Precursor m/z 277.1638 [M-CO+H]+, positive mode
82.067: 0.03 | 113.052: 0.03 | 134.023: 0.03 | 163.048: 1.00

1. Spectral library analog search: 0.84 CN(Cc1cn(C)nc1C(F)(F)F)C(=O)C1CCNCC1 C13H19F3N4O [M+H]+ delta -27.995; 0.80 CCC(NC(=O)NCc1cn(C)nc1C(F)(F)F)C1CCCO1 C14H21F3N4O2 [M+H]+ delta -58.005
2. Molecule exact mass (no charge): 304.1511
3. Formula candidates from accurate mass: C13H19F3N4O (+1.1 ppm), C9H21N8O2P (-3.5 ppm), C10H21ClN8O (-4.1 ppm), C8H22F2N6O2S (+7.0 ppm); 24 CHNOPSFCl formulas within 10 ppm
4. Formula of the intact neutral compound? C13H19F3N4O
5. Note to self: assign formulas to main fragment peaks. 163.048 C6H6F3N2+
6. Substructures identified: lactam, tertiary amine, pyrazole, trifluoromethyl
7. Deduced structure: C1CCN(Cc2cc(C(F)(F)F)nn2C)C(CC)C(=O)N1
8. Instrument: Bruker timsTOF Pro 2
9. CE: 40 eV
10. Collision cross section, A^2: 162.7
